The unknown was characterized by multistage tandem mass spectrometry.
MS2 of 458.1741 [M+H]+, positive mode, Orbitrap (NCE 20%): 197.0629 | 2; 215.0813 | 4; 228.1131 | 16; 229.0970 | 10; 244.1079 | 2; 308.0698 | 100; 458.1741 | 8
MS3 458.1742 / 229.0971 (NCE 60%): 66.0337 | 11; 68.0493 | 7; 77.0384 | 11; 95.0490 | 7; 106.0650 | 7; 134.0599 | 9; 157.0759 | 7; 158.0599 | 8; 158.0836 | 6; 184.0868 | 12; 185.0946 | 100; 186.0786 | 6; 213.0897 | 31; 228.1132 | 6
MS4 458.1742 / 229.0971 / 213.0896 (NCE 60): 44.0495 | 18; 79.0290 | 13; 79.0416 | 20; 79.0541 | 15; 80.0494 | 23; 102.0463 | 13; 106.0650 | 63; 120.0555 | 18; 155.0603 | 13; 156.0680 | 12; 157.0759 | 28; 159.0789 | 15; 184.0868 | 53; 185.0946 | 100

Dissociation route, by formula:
C23H28N3O5S+, minus C10H15NO3S gives C13H13N2O2+
Composition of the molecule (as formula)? C23H27N3O5S
Putative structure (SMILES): COc1ccc(-c2ccc(=O)n(CCNS(=O)(=O)c3cc(C)c(OC)c(C)c3C)n2)cc1
